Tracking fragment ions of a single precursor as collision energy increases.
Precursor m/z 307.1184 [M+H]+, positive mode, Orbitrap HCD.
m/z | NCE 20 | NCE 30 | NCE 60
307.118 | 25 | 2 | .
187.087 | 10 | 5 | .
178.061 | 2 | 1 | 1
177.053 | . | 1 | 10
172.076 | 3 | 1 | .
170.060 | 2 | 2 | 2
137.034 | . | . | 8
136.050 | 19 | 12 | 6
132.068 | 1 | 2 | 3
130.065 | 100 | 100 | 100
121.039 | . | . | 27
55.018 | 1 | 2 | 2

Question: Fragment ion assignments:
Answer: 136.050 C6H6N3O+, 130.065 C9H8N+
Question: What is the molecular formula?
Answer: C17H14N4O2
Question: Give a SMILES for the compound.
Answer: O=c1ccc(-c2noc(CCc3c[nH]c4ccccc34)n2)c[nH]1
Question: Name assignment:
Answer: 5-{5-[2-(1H-INDOL-3-YL)ETHYL]-1,2,4-OXADIAZOL-3-YL}-1,2-DIHYDROPYRIDIN-2-ONE
